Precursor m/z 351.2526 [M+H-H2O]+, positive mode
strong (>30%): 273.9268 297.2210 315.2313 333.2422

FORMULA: C21H36O5
PRECURSOR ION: C21H35O4+
FRAGMENTS: 333.2422 C21H33O3+, 315.2313 C21H31O2+, 297.2210 C21H29O+
NEUTRAL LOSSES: H2O (water) to 333.2422, H4O2 (two waters) to 315.2313
CLASS: Fatty Acyls / Eicosanoids
SMILES: CCCCCC(C)(O)C=CC1C(O)CC(O)C1CC=CCCCC(=O)O
NAME: Carboprost
INSTRUMENT: Orbitrap ID-X
COLLISION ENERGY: NCE 15
